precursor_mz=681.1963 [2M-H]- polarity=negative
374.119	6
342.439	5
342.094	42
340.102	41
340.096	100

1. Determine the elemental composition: C16H20ClNO5
2. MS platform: Bruker timsTOF Pro 2
3. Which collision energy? 20 eV
4. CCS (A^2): 246.0
